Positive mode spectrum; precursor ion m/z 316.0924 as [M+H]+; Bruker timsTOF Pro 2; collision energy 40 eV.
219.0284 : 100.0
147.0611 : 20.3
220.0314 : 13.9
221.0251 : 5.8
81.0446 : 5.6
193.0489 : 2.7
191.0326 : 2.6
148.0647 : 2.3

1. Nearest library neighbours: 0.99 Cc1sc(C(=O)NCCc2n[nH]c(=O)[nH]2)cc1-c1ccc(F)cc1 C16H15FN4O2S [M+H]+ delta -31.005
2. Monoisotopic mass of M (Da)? 315.0842
3. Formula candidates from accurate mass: C10H13F4N3O4 (+2.9 ppm), C16H14FN3OS (+3.1 ppm), C11H20F2NO3PS (-5.8 ppm), C18H12F3NO (-6.3 ppm); 54 CHNOPSFCl formulas within 10 ppm
4. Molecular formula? C16H14FN3OS
5. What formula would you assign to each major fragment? 219.0284 C12H8FOS+; 81.0446 C4H5N2+
6. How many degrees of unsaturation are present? 11
7. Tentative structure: Cc1sc(C(=O)NCc2ncc[nH]2)cc1-c1ccc(F)cc1
8. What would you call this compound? 4-(4-fluorophenyl)-N-[(1H-imidazol-2-yl)methyl]-5-methylthiophene-2-carboxamide
